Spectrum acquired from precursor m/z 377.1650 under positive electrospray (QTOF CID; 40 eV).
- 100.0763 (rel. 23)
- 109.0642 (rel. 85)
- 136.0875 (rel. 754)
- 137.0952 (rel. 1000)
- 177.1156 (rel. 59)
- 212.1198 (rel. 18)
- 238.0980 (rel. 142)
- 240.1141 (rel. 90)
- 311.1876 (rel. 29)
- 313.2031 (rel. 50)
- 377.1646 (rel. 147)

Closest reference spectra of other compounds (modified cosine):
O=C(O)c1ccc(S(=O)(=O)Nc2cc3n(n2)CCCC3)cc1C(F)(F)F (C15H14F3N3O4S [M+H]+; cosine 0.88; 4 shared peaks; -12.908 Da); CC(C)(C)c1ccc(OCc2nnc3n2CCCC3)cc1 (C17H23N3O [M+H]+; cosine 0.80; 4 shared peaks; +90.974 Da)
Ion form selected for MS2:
[M+H]+
Empirical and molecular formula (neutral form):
C18H24N4O3S
Annotate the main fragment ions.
136.0875 C7H10N3+
What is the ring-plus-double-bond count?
9
Functional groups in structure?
amide, sulfonamide, benzene ring, pyrazole
What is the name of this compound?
N,N-diethyl-4-({4H,5H,6H,7H-pyrazolo[1,5-a]pyridin-2-yl}sulfamoyl)benzamide
Deduced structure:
CCN(CC)C(=O)c1ccc(S(=O)(=O)Nc2cc3n(n2)CCCC3)cc1
